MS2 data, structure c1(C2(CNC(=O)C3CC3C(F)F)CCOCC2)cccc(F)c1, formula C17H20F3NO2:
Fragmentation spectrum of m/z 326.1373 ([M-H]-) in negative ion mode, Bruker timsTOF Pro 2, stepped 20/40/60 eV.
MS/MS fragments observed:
[107.0378, 5] [121.0476, 4] [135.0627, 2] [147.0606, 2] [149.0770, 7] [159.0625, 4] [177.0728, 14] [179.0882, 100] [266.1175, 3] [286.1251, 8] [306.1316, 5] [326.1378, 100]
